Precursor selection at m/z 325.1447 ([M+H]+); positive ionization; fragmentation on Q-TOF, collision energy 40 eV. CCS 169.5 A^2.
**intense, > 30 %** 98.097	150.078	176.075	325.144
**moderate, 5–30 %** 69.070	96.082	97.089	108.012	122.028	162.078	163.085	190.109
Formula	C13H20N6O2S
Smiles	Cn1ncc2c(NCC3CCN(S(C)(=O)=O)CC3)ncnc21
Name	N-[(1-methanesulfonylpiperidin-4-yl)methyl]-1-methyl-1H-pyrazolo[3,4-d]pyrimidin-4-amine
